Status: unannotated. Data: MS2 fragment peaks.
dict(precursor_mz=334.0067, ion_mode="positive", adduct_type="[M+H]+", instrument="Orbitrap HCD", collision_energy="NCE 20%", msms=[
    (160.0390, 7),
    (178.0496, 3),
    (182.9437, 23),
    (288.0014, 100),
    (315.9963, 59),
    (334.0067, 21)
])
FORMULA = C15H12BrNO3
SMILES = c1cc(C(=O)c2cccc(CC(=O)O)c2N)ccc1Br
NAME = Bromfenac
